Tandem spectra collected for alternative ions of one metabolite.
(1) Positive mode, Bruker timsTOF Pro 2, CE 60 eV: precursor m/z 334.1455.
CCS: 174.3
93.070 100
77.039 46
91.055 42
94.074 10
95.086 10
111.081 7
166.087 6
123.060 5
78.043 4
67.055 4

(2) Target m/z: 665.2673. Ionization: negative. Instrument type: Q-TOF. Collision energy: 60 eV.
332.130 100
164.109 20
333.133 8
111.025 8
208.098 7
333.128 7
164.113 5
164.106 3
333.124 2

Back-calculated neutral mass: 333.1382 from 334.1455 as [M+H]+, 333.1373 from 665.2673 as [2M-H]-.
FORMULA: C18H20FNO4
FRAGMENTS: from the [2M-H]- precursor, 332.130 C18H19FNO4-; 208.098 C11H14NO3-; 111.025 C6H4FO-
NAME: 4-(6-fluoro-2,3,4,5-tetrahydro-1,4-benzoxazepine-4-carbonyl)bicyclo[2.2.1]heptane-1-carboxylic acid
SMILES: OC(=O)C12CCC(C(=O)N3CCOc4cccc(F)c4C3)(CC1)C2
